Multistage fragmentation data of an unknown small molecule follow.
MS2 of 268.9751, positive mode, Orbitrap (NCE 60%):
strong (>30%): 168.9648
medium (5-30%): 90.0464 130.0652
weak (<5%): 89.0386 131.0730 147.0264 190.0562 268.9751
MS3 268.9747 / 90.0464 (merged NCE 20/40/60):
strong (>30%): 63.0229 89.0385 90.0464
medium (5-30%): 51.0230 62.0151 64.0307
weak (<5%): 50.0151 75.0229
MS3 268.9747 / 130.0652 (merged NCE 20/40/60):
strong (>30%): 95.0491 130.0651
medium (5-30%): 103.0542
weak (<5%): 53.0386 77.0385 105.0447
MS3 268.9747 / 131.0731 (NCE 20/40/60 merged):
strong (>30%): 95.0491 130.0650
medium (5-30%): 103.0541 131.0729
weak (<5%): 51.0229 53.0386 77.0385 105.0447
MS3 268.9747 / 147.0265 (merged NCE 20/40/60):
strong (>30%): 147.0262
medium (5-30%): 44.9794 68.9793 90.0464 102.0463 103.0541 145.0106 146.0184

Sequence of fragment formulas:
C10H10BrN2S+, minus C3H4BrN2S gives C7H6+
{"adduct": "[M+H]+", "formula": "C10H9BrN2S", "smiles": "Nc1ncc(Cc2ccc(Br)cc2)s1"}
